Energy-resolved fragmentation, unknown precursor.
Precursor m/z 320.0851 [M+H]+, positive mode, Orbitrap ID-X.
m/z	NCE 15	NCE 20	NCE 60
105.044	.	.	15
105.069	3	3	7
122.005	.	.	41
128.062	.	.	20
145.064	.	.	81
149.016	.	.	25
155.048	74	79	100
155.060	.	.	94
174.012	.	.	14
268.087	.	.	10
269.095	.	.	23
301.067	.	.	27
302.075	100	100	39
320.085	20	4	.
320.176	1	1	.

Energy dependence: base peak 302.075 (C18H12N3S+) at low CE -> 155.048 (C11H7O+) at high CE.
Q: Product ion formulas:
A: 302.075 C18H12N3S+, 301.067 C18H11N3S+, 174.012 C8H4N3S+, 155.048 C11H7O+, 149.016 C7H5N2S+, 128.062 C10H8+
Q: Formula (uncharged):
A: C18H13N3OS
Q: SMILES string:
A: Cc1ccc2nsnc2c1NC(=O)c1cccc2ccccc12
